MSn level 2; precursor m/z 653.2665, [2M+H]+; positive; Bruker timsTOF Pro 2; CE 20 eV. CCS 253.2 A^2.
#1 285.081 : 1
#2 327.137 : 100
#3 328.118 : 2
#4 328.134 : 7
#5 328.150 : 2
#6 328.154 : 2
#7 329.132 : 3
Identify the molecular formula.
C16H15FN6O
Peak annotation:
327.137 C16H16FN6O+
